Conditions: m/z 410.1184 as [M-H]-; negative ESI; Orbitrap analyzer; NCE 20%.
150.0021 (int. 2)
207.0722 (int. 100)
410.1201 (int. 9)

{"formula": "C21H21N3O4S", "fragments": "207.0722 C11H13NOS-", "groups": "amide; thioether; benzene ring", "name": "N-[4-({[5-(2H-1,3-BENZODIOXOL-5-YL)-1,3,4-OXADIAZOL-2-YL]METHYL}SULFANYL)PHENYL]PENTANAMIDE", "smiles": "CCCCC(=O)Nc1ccc(SCc2nnc(-c3ccc4c(c3)OCO4)o2)cc1"}
